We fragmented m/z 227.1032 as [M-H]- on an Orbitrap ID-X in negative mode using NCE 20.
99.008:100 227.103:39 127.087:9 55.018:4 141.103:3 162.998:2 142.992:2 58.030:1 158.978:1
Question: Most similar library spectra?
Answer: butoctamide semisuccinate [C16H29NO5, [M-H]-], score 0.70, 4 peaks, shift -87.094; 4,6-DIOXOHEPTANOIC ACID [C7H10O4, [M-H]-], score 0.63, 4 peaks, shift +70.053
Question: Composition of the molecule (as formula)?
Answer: C10H16N2O4
Question: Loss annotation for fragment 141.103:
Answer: C3H2O3
Question: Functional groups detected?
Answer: carboxylic acid; amide; piperazine
Question: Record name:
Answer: 4-(4-acetylpiperazin-1-yl)-4-oxobutanoic acid
Question: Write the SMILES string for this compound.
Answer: CC(=O)N1CCN(C(=O)CCC(=O)O)CC1
